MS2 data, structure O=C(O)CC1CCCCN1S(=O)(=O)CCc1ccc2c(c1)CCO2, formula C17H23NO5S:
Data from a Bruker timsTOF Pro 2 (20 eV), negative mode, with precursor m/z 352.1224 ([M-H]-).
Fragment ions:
352.1236	100
162.0592	80
142.0870	62
308.1336	49
209.0276	8
